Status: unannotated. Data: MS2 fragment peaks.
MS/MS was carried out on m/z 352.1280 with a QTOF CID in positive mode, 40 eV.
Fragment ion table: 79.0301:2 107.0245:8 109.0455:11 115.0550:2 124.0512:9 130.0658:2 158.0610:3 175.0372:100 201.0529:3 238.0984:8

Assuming [M+H]+, what neutral mass results? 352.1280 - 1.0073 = 351.1207 Da.
Within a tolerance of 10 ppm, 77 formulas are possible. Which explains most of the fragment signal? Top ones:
C14H17F4N3O3 +0.3 ppm, 100%
C12H14FN9O3 +1.0 ppm, 100%
C10H16F3N9S +1.6 ppm, 100%
C17H16F3N3O2 +3.6 ppm, 100%
Candidates C17H16F3N3O2 and C14H17F4N3O3 explain the spectrum equally; C17H16F3N3O2 is correct (+3.6 ppm, RDBE 10).
Consistent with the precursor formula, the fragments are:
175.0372 C8H6F3O+, loss of C9H11N3O
107.0245 C5H3N2O+, loss of C12H14F3NO
Confirmed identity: N-({1-[3-(trifluoromethoxy)phenyl]cyclobutyl}methyl)pyridazine-3-carboxamide, C17H16F3N3O2, c1ccc(C(=O)NCC2(c3cccc(OC(F)(F)F)c3)CCC2)nn1
